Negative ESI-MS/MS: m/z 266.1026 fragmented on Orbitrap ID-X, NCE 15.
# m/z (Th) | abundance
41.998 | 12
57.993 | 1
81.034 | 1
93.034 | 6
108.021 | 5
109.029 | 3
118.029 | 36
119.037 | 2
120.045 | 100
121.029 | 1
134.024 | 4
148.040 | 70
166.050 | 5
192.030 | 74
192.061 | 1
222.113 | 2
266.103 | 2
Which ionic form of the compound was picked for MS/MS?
[M-H]-
Deduce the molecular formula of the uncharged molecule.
C13H17NO5
Write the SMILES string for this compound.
CC(C)(C)OC(=O)NC(C(=O)O)c1ccc(O)cc1
